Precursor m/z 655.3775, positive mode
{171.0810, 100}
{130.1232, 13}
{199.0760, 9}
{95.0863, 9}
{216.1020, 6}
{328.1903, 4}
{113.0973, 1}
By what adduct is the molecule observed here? [2M+H]+. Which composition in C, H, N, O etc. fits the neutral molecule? C20H25NO3. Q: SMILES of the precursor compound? COc1ccc2cccc(CC(=O)NC3CCC(CO)CC3)c2c1. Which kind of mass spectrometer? Bruker timsTOF Pro 2. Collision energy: 60 eV. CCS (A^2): 260.0.
